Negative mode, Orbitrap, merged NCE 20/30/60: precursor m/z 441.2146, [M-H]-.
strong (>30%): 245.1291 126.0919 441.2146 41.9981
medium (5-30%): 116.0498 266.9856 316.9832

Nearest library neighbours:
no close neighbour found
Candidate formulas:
C23H30N4O5 (+0.6 ppm), C23H38O4S2 (+1.6 ppm), C28H33ClF2 (-4.5 ppm); 61 CHNOPSFCl formulas within 5 ppm
Top-ranked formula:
C23H30N4O5
MS2 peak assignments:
245.1291 C14H17N2O2-; 126.0919 C7H12NO-; 41.9981 CNO-
What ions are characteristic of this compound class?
41.9981 = cyanate
Structure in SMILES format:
CCC1(CC)NC(=O)N(CC(=O)N2CC(C(=O)N3CCCCC3)Oc3ccccc32)C1=O
